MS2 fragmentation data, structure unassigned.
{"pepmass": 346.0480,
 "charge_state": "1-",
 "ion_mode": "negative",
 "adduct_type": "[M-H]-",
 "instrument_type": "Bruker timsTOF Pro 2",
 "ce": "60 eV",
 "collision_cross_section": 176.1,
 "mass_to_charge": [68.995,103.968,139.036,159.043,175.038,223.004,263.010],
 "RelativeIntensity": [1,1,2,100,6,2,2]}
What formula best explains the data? C13H12F3N3O3S
Top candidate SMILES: O=S(=O)(Nc1noc(C2CC2)n1)c1ccc(CC(F)(F)F)cc1
